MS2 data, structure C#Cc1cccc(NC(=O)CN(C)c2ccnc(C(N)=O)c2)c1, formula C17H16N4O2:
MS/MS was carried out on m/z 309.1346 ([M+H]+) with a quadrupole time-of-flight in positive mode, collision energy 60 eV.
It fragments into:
peaks <- data.frame(x = c(94.0653, 119.0608, 139.0548, 166.0654, 167.0730, 178.0657, 192.0690, 193.0762, 194.0838, 205.0756, 207.0926, 208.0995, 219.0867, 220.0880, 234.1036),
  int = c(28.0, 100.0, 21.8, 29.8, 38.1, 20.2, 31.9, 65.5, 70.1, 26.6, 39.0, 29.4, 25.0, 72.6, 27.0),
  label = c("C6H8N+", "C7H7N2+", NA, NA, NA, NA, NA, NA, NA, NA, NA, NA, NA, "C14H10N3+", "C15H12N3+"))
Collision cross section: 178.2
